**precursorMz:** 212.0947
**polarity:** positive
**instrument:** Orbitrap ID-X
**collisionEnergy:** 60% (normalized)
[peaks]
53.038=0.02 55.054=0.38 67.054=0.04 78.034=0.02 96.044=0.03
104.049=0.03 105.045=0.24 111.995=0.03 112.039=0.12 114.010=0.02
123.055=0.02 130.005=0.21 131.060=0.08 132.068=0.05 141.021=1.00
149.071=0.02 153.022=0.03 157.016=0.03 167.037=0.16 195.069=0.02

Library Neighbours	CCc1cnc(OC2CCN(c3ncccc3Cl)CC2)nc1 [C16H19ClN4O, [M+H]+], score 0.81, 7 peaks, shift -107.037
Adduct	[M+H]+
Candidate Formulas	C10H14ClN3 (-1.0 ppm), C7H17NO4S (-1.9 ppm), C8H10FN5O (+2.3 ppm), C5H11F2N5O2 (-3.1 ppm); 5 CHNOPSFCl formulas within 5 ppm
Formula	C10H14ClN3
Precursor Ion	C10H15ClN3+
Rdbe	5
Class	Organic nitrogen compounds > Organonitrogen compounds > Amines
Smiles	NC1CCN(c2cccc(Cl)n2)CC1
